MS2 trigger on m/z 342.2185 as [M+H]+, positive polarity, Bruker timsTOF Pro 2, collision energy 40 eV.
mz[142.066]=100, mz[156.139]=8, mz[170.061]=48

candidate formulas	C20H27N3O2 (+2.6 ppm), C10H28FN9OS (-2.7 ppm), C15H27F4N3O (+6.4 ppm); 29 CHNOPSFCl formulas within 10 ppm
formula	C20H27N3O2
precursor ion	C20H28N3O2+
smiles	C(NC(=O)Cc1cccc2cccnc12)C1CCN(CCOC)CC1
name	N-{[1-(2-methoxyethyl)piperidin-4-yl]methyl}-2-(quinolin-8-yl)acetamide
